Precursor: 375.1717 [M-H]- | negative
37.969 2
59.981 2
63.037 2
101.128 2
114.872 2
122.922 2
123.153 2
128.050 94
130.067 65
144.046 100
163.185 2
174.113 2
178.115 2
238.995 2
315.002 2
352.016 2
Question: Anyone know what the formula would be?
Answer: C23H24N2O3
Question: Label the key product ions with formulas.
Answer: 144.046 C9H6NO-, 130.067 C9H8N-, 128.050 C9H6N-
Question: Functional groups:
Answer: amide; phenol; benzene ring; pyrrolidine
Question: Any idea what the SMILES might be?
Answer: N1(C(=O)c2ccccc2O)CCCC1C(=O)N1CC2(CCC2)c2ccccc21
Question: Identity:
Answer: 2-[2-({1',2'-dihydrospiro[cyclobutane-1,3'-indol]-1'-yl}carbonyl)pyrrolidine-1-carbonyl]phenol
Question: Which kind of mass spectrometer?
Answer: Bruker timsTOF Pro 2
Question: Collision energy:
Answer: 60 eV
Question: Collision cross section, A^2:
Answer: 195.4
